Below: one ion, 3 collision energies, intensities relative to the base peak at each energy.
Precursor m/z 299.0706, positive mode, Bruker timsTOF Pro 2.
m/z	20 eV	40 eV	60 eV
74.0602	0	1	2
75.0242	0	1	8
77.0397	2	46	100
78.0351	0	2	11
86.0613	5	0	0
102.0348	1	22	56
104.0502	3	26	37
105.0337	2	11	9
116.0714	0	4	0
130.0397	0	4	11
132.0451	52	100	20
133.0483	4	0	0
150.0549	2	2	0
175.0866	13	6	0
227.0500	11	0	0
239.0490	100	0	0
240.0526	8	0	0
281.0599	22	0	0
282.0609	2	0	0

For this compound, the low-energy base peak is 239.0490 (C10H11N2O3S+) and the high-energy base peak is 77.0397 (C6H5+).
So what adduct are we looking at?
[M+H]+
Neutral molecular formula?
C12H14N2O5S
Structure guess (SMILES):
c12ccccc1onc2CS(=O)(=O)N(C)CCC(=O)O
